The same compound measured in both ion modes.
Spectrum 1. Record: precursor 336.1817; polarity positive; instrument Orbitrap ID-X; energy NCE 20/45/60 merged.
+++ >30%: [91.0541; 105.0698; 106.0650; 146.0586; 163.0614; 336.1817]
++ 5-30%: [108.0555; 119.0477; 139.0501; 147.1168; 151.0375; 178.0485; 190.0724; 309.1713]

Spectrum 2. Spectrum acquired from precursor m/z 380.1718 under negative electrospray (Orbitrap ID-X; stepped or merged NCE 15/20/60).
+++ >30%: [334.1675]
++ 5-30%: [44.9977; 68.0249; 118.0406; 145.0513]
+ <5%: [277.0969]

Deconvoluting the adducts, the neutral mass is 335.1744 from 336.1817 as [M+H]+, 335.1736 from 380.1718 as [M+HCOO]-.
1. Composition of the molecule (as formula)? C19H21N5O
2. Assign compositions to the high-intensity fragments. from the [M+H]+ precursor, 190.0724 C8H8N5O+, 147.1168 C11H15+, 146.0586 C7H6N4+, 106.0650 C7H8N+, 91.0541 C7H7+
3. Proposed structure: CC(C)(C)C(NC(=O)c1ccnc(-n2cncn2)c1)c1ccccc1
